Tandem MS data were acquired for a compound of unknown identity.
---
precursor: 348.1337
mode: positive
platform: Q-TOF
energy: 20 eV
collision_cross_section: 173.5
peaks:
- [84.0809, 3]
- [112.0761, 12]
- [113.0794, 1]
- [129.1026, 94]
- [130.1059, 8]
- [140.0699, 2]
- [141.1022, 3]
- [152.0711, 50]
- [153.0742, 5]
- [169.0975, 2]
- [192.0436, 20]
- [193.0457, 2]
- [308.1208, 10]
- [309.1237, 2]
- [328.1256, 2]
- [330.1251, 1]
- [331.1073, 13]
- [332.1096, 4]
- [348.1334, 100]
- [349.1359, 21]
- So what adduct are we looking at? [M+H]+
- Molecular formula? C15H17F4N3O2
- Proposed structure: NC(=O)C1CCCN(C(=O)CNc2cc(C(F)(F)F)ccc2F)C1
